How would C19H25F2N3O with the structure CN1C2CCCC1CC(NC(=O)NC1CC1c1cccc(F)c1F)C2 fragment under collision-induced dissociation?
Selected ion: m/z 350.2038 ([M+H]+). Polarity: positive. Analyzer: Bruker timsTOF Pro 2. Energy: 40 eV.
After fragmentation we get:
70.066		0.07 = C4H8N+;
79.054		0.14 = C6H7+;
81.070		0.08 = C6H9+;
82.065		0.04 = C5H8N+;
96.081		0.04 = C6H10N+;
97.089		0.03 = C6H11N+;
107.086		0.06 = C8H11+;
112.113		0.07 = C7H14N+;
124.113		0.12 = C8H14N+;
138.128		0.46 = C9H16N+;
170.078		0.18 = C9H10F2N+;
181.134		1.00 = C10H17N2O+;
350.203		0.18 = C19H26F2N3O+
